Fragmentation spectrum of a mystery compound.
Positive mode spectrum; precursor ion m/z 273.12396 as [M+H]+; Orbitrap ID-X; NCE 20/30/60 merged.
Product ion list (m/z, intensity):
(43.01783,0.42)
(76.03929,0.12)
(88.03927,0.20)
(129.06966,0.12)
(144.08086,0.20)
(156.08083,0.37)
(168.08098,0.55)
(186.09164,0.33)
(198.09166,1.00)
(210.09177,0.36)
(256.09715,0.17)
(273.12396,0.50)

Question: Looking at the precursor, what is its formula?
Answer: C15H17N2O3+
Question: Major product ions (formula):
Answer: 210.09177 C14H12NO+; 198.09166 C13H12NO+; 186.09164 C12H12NO+; 168.08098 C12H10N+; 156.08083 C11H10N+; 144.08086 C10H10N+; 88.03927 C3H6NO2+; 43.01783 C2H3O+
Question: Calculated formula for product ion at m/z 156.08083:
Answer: C11H10N+
Question: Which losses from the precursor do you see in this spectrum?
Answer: C2H5NO2 (glycine) to 198.09166
Question: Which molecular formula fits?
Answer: C15H16N2O3
Question: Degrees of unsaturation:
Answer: 9
Question: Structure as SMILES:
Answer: CC(=O)c1ccc2cc(NCC(N)C(=O)O)ccc2c1
Question: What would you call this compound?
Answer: L-ANAP
